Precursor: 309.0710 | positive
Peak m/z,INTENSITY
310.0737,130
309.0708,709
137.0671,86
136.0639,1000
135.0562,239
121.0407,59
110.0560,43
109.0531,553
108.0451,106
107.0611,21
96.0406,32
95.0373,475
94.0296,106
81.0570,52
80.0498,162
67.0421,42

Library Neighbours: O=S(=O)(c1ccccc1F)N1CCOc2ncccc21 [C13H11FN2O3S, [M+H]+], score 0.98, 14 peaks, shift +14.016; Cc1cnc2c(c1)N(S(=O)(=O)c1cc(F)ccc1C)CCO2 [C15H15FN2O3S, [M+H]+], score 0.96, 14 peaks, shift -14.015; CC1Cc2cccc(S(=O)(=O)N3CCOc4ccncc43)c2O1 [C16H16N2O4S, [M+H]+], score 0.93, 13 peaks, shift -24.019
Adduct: [M+H]+
Candidate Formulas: C16H17ClO2S (-0.2 ppm), C14H13FN2O3S (+2.1 ppm), C11H12ClF3N4O (-4.7 ppm), C14H13F5S (-6.8 ppm); 75 CHNOPSFCl formulas within 10 ppm
Formula: C14H13FN2O3S
Fragments: 80.0498 C5H6N+, 67.0421 C4H5N+
Smiles: Cc1ccc(F)cc1S(=O)(=O)N1CCOc2ncccc21
Instrument: Bruker timsTOF Pro 2
Collision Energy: stepped 20/40/60 eV
Ccs: 163.0
